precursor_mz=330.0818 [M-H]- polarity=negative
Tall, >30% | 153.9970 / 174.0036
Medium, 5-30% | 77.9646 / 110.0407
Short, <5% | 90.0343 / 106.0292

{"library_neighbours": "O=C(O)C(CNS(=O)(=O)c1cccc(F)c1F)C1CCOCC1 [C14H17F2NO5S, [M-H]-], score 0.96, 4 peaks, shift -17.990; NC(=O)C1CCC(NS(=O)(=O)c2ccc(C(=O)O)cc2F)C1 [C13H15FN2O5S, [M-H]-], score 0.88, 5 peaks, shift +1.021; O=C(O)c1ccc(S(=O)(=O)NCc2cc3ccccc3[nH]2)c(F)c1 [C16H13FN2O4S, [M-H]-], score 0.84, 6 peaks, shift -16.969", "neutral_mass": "331.0890", "formula": "C14H18FNO5S", "smiles": "O=C(O)C(CNS(=O)(=O)c1ccccc1F)C1CCOCC1", "instrument": "Bruker timsTOF Pro 2", "collision_energy": "40 eV", "ccs": "171.4"}
